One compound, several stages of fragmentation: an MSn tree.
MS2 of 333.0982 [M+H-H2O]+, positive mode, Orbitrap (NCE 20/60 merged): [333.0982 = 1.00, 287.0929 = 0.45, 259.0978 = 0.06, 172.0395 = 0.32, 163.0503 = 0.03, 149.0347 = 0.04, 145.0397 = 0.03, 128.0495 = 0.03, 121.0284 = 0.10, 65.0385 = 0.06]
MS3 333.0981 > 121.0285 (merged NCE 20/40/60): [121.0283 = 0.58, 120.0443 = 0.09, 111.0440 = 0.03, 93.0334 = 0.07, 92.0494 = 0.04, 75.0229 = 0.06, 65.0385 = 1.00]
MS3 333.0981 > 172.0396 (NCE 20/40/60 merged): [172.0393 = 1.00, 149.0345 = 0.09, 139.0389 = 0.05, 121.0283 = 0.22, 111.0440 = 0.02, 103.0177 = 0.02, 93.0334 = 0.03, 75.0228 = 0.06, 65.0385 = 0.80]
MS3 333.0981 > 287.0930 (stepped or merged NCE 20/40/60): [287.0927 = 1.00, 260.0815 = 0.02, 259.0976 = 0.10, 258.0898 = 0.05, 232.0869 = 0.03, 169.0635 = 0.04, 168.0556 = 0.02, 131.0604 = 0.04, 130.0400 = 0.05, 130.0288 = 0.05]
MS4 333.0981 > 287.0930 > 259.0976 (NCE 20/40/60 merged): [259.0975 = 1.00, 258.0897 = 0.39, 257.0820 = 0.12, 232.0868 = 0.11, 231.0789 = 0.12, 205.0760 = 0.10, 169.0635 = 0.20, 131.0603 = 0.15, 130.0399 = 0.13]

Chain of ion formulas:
C18H13N4O3+ -(C11H8N4O)-> C7H5O2+
C18H13N4O3+ -(CH2O2)-> C17H11N4O+ -(CO)-> C16H11N4+
FORMULA: C18H14N4O4
SMILES: O=C(O)c1cccc(Nc2ccnc(Nc3ccccc3C(=O)O)n2)c1
